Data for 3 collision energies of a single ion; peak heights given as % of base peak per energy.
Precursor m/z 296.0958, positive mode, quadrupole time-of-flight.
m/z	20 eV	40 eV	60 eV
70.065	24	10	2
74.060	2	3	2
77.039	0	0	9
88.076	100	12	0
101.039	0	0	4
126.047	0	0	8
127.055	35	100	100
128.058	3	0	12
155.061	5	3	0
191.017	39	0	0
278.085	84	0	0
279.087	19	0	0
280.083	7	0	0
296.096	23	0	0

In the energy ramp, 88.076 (C4H10NO+) starts as the base peak and 127.055 (C10H7+) ends as it.
Ionization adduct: [M+H]+
Annotated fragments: 278.085 C14H16NO3S+, 191.017 C10H7O2S+, 127.055 C10H7+, 88.076 C4H10NO+, 70.065 C4H8N+
Which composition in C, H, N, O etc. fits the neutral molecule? C14H17NO4S
Structure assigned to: N,N-bis(2-hydroxyethyl)naphthalene-2-sulfonamide
Assigned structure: O=S(=O)(c1ccc2ccccc2c1)N(CCO)CCO
